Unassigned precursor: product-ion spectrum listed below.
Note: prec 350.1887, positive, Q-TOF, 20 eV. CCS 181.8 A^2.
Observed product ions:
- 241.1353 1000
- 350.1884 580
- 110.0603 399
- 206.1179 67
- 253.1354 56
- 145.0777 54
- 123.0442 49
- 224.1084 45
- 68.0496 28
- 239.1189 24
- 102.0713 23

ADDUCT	[M+H]+
FORMULA	C18H24FN3O3
RDBE	8
GROUPS	amide; tertiary amine; pyrrolidine; furan
SMILES	Cc1cc(C(=O)NCC2CC(F)CN2Cc2c(C)noc2C)c(C)o1
